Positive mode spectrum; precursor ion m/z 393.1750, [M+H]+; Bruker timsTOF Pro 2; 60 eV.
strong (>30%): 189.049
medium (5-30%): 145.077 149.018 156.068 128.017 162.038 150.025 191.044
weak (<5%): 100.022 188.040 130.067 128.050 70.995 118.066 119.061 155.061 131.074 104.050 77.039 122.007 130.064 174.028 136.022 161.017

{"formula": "C22H24N4OS", "name": "N-phenyl-N-[4-({3-[(pyridin-4-yl)methyl]pyrrolidin-1-yl}methyl)-1,3-thiazol-2-yl]acetamide", "smiles": "CC(=O)N(c1ccccc1)c1nc(CN2CCC(Cc3ccncc3)C2)cs1"}
